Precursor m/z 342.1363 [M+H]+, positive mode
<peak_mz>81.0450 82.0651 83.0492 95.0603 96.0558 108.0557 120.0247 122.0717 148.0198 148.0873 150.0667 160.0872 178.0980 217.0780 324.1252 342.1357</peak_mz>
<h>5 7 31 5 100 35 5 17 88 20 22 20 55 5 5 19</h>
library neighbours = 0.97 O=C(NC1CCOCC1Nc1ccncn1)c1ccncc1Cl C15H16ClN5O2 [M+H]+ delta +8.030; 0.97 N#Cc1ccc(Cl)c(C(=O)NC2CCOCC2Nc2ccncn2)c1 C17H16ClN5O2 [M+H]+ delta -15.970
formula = C17H16FN5O2
precursor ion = C17H17FN5O2+
fragments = 178.0980 C9H12N3O+; 148.0198 C8H3FNO+; 108.0557 C5H6N3+; 96.0558 C4H6N3+; 83.0492 C5H7O+
groups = amide, nitrile, benzene ring, pyrimidine, aryl fluoride
smiles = c1cc(NC2COCCC2NC(=O)c2ccc(F)c(C#N)c2)ncn1
instrument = Bruker timsTOF Pro 2
collision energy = 40 eV
ccs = 186.0
